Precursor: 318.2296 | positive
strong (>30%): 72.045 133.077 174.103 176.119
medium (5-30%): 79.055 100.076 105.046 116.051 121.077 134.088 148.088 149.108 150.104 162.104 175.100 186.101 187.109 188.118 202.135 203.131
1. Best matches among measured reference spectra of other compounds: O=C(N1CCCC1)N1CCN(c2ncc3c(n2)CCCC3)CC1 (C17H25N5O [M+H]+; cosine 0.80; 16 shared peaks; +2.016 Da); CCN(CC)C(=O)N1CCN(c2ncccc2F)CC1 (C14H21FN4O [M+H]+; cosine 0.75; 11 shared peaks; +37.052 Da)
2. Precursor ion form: [M+H]+
3. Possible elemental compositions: C14H28FN5O2 (-1.2 ppm), C17H27N5O (+2.4 ppm), C17H35NS2 (+3.9 ppm), C14H31N5OS (-8.2 ppm); 8 CHNOPSFCl formulas within 10 ppm
4. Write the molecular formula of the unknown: C17H27N5O
5. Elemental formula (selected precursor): C17H28N5O+
6. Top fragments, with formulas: 176.119 C10H14N3+, 174.103 C10H12N3+, 72.045 C3H6NO+
7. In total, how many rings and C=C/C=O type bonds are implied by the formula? 7
8. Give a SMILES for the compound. CCN(CC)C(=O)N1CCN(c2ncc3c(n2)CCCC3)CC1
9. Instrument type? Bruker timsTOF Pro 2
10. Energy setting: 60 eV
11. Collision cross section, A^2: 171.6
